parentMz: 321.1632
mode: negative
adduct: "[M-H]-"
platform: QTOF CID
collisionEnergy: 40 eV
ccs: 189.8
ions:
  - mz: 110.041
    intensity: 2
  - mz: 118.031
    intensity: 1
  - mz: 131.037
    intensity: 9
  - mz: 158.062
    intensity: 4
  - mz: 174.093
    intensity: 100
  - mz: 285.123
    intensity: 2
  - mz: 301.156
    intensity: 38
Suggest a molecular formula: C17H23FN2O3. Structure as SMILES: CC(C)CC(=O)Nc1ccc(C(=O)NC2CCCOC2)cc1F.
